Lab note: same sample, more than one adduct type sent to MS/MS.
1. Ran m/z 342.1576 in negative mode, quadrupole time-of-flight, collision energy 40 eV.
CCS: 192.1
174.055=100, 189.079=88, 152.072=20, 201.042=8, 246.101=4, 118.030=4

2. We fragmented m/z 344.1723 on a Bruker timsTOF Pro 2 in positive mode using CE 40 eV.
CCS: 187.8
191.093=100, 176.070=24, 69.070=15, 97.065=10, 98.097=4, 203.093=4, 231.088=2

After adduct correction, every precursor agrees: 343.1649 from 342.1576 as [M-H]-, 343.1650 from 344.1723 as [M+H]+.
{"formula": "C17H21N5O3", "fragments": "from the [M+H]+ precursor, 203.093 C10H11N4O+, 191.093 C9H11N4O+, 98.097 C6H12N+, 97.065 C6H9O+, 69.070 C5H9+", "smiles": "COc1ccccc1-c1nnc(NC(=O)CNC(=O)C2CCCC2)[nH]1", "name": "2-(cyclopentylformamido)-N-[5-(2-methoxyphenyl)-4H-1,2,4-triazol-3-yl]acetamide"}
